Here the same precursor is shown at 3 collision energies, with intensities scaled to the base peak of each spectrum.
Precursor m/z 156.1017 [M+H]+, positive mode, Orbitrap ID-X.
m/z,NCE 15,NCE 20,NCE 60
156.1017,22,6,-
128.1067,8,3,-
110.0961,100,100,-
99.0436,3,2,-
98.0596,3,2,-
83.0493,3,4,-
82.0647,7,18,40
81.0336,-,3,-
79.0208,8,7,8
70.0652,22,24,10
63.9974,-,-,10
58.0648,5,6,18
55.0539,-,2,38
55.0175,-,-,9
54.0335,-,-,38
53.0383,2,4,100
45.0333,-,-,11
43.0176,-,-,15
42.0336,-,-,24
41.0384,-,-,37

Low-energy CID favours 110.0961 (C7H12N+), whereas high-energy CID favours 53.0383 (C4H5+).
Fragment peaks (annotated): 110.0961 C7H12N+, 82.0647 C5H8N+, 70.0652 C4H8N+, 58.0648 C3H8N+, 55.0539 C4H7+, 54.0335 C3H4N+, 53.0383 C4H5+, 45.0333 C2H5O+. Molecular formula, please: C8H13NO2. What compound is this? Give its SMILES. O=C(O)C1(NC2CC2)CCC1. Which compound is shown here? 1-(cyclopropylamino)cyclobutane-1-carboxylic acid.
